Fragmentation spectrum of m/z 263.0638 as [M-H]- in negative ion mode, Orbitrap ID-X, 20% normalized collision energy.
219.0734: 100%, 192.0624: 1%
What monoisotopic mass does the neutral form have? 264.0710. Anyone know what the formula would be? C13H10F2N2O2. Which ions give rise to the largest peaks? 219.0734 C12H9F2N2-. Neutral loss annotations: CO2 (carbon dioxide) to 219.0734. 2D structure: O=C(O)c1nn(-c2ccc(F)c(F)c2)c2c1CCC2.
